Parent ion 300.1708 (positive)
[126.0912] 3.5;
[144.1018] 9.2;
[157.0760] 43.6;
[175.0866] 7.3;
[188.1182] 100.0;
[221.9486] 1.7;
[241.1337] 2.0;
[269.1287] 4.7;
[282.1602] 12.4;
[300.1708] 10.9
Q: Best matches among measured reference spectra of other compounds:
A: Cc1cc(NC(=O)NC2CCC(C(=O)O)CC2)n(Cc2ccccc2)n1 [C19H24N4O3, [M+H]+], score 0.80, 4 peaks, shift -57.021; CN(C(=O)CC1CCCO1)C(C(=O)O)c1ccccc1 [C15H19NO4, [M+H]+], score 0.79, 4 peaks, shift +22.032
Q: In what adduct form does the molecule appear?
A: [M+H]+
Q: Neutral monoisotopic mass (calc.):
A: 299.1634
Q: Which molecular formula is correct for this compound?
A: C17H21N3O2
Q: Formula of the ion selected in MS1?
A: C17H22N3O2+
Q: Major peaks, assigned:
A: 282.1602 C17H20N3O+; 269.1287 C16H17N2O2+; 188.1182 C11H14N3+; 157.0760 C10H9N2+; 144.1018 C7H14NO2+
Q: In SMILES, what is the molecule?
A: CN(Cc1cc(-c2ccccc2)n[nH]1)C(=O)C1(O)CCCC1
Q: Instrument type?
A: Orbitrap ID-X
Q: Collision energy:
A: NCE 15%
